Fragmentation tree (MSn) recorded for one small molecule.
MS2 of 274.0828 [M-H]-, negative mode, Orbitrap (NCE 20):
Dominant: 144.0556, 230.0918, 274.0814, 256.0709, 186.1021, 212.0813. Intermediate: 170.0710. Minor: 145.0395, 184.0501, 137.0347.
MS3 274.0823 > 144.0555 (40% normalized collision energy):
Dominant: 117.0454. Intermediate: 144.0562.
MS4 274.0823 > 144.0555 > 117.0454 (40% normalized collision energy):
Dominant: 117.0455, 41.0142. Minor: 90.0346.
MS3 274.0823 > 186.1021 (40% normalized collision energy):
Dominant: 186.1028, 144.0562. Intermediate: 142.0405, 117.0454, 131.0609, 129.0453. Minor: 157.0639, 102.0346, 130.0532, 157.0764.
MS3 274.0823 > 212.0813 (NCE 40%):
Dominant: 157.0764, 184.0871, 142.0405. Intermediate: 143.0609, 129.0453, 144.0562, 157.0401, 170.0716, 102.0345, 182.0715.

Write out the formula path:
C13H12N3O4- -(CH2O3)-> C12H10N3O-
1. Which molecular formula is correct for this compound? C13H13N3O4
2. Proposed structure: O=C(O)CCC(Nc1ncnc2ccccc12)C(=O)O
